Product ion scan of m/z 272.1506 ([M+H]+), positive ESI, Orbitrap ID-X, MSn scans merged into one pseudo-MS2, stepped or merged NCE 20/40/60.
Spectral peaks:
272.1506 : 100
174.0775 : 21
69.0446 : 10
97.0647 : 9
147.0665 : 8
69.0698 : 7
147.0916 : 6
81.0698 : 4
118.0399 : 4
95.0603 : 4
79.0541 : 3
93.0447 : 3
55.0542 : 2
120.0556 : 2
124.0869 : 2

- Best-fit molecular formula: C14H17N5O
- Compound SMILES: c1cn(-c2cc(N3CCC4(CCOC4)C3)ncn2)cn1
